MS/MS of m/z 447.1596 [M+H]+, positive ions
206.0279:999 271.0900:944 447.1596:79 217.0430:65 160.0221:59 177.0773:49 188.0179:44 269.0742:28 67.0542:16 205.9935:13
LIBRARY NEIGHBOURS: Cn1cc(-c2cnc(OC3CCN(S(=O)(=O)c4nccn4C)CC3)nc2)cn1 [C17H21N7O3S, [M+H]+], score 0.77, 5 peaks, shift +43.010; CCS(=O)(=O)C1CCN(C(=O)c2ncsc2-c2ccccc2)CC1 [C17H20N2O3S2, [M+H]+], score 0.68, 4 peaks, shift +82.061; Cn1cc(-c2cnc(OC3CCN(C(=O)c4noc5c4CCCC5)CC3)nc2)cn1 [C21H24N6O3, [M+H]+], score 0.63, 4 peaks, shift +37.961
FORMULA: C23H22N6O2S
FRAGMENTS: 271.0900 C15H15N2OS+; 217.0430 C11H9N2OS+; 188.0179 C10H6NOS+; 177.0773 C8H9N4O+; 160.0221 C9H6NS+
RDBE: 16
SMILES: c1(-c2cnc(OC3CCN(C(=O)c4nc(-c5ccccc5)cs4)CC3)nc2)cnn(C)c1
INSTRUMENT: Orbitrap ID-X
COLLISION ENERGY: NCE 15/20/60 merged
